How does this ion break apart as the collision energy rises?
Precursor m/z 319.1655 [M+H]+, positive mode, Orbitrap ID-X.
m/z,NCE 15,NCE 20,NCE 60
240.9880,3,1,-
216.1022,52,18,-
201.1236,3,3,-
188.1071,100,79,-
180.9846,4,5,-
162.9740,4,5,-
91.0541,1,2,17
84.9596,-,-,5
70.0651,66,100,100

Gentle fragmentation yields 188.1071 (C12H14NO+) as the main ion, while stronger fragmentation makes 70.0651 (C4H8N+) the main ion.
- Which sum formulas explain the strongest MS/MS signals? 216.1022 C13H14NO2+; 188.1071 C12H14NO+; 91.0541 C7H7+; 70.0651 C4H8N+
- From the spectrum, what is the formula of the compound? C17H22N2O4
- Give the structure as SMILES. C(C(=O)N1CCCC1C(=O)NCC(=O)OCC)c1ccccc1
- Library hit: Noopept
